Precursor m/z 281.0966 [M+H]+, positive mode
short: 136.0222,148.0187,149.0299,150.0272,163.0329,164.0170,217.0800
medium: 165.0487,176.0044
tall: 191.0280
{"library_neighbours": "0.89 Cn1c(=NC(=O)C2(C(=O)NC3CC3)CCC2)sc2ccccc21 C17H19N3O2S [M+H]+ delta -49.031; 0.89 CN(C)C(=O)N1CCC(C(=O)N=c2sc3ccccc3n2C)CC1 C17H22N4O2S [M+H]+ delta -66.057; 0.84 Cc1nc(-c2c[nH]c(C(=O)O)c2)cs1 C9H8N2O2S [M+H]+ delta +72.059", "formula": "C13H16N2O3S", "fragments": "191.0280 C9H7N2OS+; 176.0044 C8H4N2OS+; 165.0487 C8H9N2S+", "smiles": "Cn1c(=NC(=O)C(O)C(C)(C)O)sc2ccccc21", "instrument": "Bruker timsTOF Pro 2", "collision_energy": "40 eV"}
